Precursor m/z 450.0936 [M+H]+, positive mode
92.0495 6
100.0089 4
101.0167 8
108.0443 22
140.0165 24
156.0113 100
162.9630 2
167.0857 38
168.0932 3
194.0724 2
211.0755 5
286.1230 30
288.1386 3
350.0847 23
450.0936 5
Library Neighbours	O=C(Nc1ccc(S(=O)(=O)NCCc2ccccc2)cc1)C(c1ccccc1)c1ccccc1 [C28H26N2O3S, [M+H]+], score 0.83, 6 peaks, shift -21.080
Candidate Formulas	C22H21ClFNO4S (-0.1 ppm), C22H15N3O8 (+0.9 ppm), C23H19N3O3S2 (-1.0 ppm), C18H14F3N7O2S (-4.1 ppm), C15H12FN9O7 (+4.3 ppm); 152 CHNOPSFCl formulas within 5 ppm
Formula	C23H19N3O3S2
Fragments	350.0847 C20H16NO3S+, 286.1230 C20H16NO+, 167.0857 C13H11+, 156.0113 C6H6NO2S+, 140.0165 C6H6NOS+
Smiles	c1(NC(=O)C(c2ccccc2)c2ccccc2)ccc(S(=O)(=O)Nc2nccs2)cc1
Instrument	Orbitrap ID-X
Collision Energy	NCE 30
